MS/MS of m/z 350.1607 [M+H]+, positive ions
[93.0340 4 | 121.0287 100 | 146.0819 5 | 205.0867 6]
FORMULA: C18H23NO6
PRECURSOR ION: C18H24NO6+
FRAGMENTS: 205.0867 C12H13O3+; 146.0819 C6H12NO3+; 121.0287 C7H5O2+
SMILES: O=C(c1ccc(OC2CCOCC2)cc1)N1CCC(O)(C(=O)O)CC1
INSTRUMENT: Bruker timsTOF Pro 2
COLLISION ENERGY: 40 eV
CCS: 192.0
